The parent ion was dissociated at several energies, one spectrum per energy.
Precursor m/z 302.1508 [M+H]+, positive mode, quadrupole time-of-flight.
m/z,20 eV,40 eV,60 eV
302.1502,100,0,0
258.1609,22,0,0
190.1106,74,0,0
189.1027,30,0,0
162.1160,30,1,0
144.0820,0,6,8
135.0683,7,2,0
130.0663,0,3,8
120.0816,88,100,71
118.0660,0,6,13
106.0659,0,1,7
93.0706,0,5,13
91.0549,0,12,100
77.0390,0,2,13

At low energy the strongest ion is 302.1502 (C16H20N3O3+), but at high energy 91.0549 (C7H7+) outgrows it.
Q: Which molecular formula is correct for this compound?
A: C16H19N3O3
Q: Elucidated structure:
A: CCCc1nn(C2CCN(c3ccc(C)cc3)C2=O)c(=O)o1
Q: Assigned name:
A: 3-[1-(4-methylphenyl)-2-oxopyrrolidin-3-yl]-5-propyl-2,3-dihydro-1,3,4-oxadiazol-2-one
